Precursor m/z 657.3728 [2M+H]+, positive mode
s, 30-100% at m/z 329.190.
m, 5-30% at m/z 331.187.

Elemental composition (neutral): C16H28N2O3S
Instrument: Bruker timsTOF Pro 2
Collision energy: 20 eV
Collision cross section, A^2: 253.2
